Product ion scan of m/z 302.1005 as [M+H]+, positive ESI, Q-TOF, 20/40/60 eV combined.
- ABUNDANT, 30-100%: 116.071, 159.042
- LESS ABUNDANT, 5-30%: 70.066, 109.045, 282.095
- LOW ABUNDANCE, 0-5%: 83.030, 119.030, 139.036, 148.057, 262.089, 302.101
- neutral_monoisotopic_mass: 301.0926
- Determine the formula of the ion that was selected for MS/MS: C14H15F3NO3+
- Annotate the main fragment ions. 282.095 C14H14F2NO3+; 159.042 C8H6F3+; 116.071 C5H10NO2+; 109.045 C7H6F+; 70.066 C4H8N+
- Can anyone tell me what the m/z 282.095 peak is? C14H14F2NO3+
- Neutral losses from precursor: FH (hydrogen fluoride) to 282.095
- Molecular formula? C14H14F3NO3
- Double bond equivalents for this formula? 7
- Predicted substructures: carboxylic acid; amide; benzene ring; trifluoromethyl
- What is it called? 2-{N-cyclopropyl-2-[2-(trifluoromethyl)phenyl]acetamido}acetic acid
- Can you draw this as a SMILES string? O=C(O)CN(C(=O)Cc1ccccc1C(F)(F)F)C1CC1
